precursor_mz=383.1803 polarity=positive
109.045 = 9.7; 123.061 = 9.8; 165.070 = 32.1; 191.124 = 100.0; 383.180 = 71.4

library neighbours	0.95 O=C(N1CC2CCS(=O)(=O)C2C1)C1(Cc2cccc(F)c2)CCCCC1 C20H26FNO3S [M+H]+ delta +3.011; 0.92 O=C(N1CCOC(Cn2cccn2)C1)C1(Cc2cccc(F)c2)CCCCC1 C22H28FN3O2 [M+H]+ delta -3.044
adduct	[M+H]+
formula	C19H27FN2O3S
fragments	191.124 C13H16F+; 165.070 C5H13N2O2S+; 123.061 C8H8F+; 109.045 C7H6F+
diagnostic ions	109.045 = fluorobenzyl
groups	amide, sulfonamide, benzene ring, pyrrolidine, aryl fluoride
smiles	CS(=O)(=O)NC1CCN(C(=O)C2(Cc3cccc(F)c3)CCCCC2)C1
instrument	Bruker timsTOF Pro 2
collision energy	20 eV
ccs	181.9
